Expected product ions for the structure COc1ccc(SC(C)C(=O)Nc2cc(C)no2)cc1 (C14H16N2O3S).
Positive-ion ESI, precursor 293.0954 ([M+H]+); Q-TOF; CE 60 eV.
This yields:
# tall (>30%)
139.0217 82.0289 108.0574 95.0496 123.9983 99.0556 134.0729
# medium (5-30%)
78.0465
